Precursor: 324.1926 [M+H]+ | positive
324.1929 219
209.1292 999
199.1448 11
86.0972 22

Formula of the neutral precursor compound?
C16H25N3O4
Fragment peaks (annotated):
209.1292 C11H17N2O2+
Structure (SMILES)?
C(NCc1noc2c1COCC2)(C(=O)N1CCOCC1)C(C)C
MS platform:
Bruker timsTOF Pro 2
Energy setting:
20 eV
Collision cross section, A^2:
178.1
